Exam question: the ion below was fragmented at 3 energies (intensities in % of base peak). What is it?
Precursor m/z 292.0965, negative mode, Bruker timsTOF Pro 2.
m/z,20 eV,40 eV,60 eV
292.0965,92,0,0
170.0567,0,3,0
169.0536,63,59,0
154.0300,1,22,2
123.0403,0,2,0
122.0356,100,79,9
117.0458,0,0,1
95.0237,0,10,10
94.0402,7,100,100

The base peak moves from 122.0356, C5H4N3O-, at the lowest energy to 94.0402, C4H4N3-, at the highest.
{"adduct": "[M-H]-", "formula": "C13H16ClN5O", "smiles": "CN(C)c1ccc(Cl)cc1NC(=O)CCc1nnc[nH]1", "name": "N-[5-chloro-2-(dimethylamino)phenyl]-3-(4H-1,2,4-triazol-3-yl)propanamide"}
